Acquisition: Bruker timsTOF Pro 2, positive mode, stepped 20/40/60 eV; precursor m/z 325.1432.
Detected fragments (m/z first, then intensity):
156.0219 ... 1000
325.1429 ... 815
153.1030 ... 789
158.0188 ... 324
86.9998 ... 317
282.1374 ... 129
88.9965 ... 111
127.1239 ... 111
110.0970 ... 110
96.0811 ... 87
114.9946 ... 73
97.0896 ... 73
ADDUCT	[M+H]+
NEUTRAL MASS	324.1353
PRECURSOR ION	C15H22ClN4O2+
FRAGMENTS	156.0219 C7H7ClNO+; 153.1030 C8H13N2O+; 127.1239 C7H15N2+; 110.0970 C7H12N+; 96.0811 C6H10N+
FORMULA	C15H21ClN4O2
RDBE	7
GROUPS	methoxy; tertiary amine; urea; pyridine; pyrrolidine; aryl chloride
SMILES	COc1ncc(CNC(=O)N2CC3CCN(C)C3C2)cc1Cl
